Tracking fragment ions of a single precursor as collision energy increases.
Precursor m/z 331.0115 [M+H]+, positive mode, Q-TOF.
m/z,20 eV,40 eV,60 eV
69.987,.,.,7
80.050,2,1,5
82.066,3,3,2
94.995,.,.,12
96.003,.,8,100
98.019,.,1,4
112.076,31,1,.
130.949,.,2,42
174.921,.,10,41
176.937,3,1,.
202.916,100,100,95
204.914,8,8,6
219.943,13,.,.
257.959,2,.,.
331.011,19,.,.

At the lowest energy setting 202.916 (C6H4BrOS+) is the base peak; at the highest, 96.003 (C5H4S+) is.
Q: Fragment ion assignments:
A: 219.943 C6H7BrNOS+; 202.916 C6H4BrOS+; 174.921 C5H4BrS+; 112.076 C6H10NO+; 96.003 C5H4S+; 94.995 C5H3S+
Q: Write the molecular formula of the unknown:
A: C12H15BrN2O2S
Q: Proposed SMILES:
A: Cc1cc(C(=O)N2CC(NC3COC3)C2)c(Br)s1
Q: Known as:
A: 1-(2-bromo-5-methylthiophene-3-carbonyl)-N-(oxetan-3-yl)azetidin-3-amine
